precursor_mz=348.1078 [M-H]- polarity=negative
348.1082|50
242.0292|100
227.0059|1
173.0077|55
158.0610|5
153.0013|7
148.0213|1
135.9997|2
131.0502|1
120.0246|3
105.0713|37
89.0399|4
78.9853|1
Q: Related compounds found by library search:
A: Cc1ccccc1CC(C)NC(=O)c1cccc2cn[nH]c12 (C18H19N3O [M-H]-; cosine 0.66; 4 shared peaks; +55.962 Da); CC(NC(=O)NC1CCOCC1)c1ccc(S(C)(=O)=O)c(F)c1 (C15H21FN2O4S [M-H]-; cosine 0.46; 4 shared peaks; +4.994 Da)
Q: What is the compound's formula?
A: C18H20FNO3S
Q: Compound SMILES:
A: Cc1cccc(CC(=O)NC(C)c2ccc(S(C)(=O)=O)c(F)c2)c1
Q: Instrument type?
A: Bruker timsTOF Pro 2
Q: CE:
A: 20/40/60 eV combined
Q: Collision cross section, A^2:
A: 183.1
